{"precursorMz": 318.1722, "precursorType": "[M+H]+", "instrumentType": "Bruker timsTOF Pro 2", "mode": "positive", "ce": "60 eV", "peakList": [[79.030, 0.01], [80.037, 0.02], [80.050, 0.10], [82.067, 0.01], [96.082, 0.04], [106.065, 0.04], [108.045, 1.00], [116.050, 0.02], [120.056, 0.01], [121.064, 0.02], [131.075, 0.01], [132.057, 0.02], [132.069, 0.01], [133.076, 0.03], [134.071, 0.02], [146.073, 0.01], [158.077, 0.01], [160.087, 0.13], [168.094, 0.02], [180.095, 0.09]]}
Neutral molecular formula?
C16H20FN5O
Fragment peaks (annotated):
180.095 C9H11FN3+, 160.087 C9H10N3+, 133.076 C8H9N2+, 108.045 C6H6NO+, 96.082 C6H10N+
Q: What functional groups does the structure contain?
amide, pyrrolidine, pyrimidine
Which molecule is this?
N-{[(2S,4S)-4-fluoro-1-(pyrimidin-4-yl)pyrrolidin-2-yl]methyl}-N,2-dimethyl-1H-pyrrole-3-carboxamide
Proposed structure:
Cc1[nH]ccc1C(=O)N(C)CC1CC(F)CN1c1ccncn1
